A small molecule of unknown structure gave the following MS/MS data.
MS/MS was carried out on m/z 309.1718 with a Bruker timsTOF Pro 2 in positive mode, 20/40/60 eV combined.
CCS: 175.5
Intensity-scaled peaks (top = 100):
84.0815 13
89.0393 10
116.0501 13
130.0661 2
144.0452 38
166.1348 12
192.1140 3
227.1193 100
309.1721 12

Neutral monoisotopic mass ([M+H]+): 309.1718 - 1.0073 = 308.1645 Da
Candidates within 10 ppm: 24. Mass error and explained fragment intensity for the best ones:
C10H22ClFN8 +1.7 ppm, 87%
C18H20N4O +2.6 ppm, 100%
C8H18F2N10O +3.9 ppm, 88%
C10H24N6O3S +4.8 ppm, 65%
Scoring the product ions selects C18H20N4O (mass error +2.6 ppm, RDBE 11).
Peak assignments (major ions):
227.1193 C14H15N2O+, loss of C4H6N2
192.1140 C10H14N3O+, loss of C8H7N
166.1348 C9H16N3+, loss of C9H5NO
144.0452 C9H6NO+, loss of C9H15N3
116.0501 C8H6N+, loss of C10H15N3O
84.0815 C5H10N+, loss of C13H11N3O
Fragment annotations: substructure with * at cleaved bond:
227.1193 *CC1CCCN1C(=O)c1cc2ccccc2[nH]1
192.1140 *C(=O)N1CCCC1Cn1cc(C)cn1
166.1348 *N1CCCC1Cn1cc(C)cn1
144.0452 *C(=O)c1cc2ccccc2[nH]1
We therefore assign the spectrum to Cc1cnn(CC2CCCN2C(=O)c2cc3ccccc3[nH]2)c1, a compound of formula C18H20N4O.
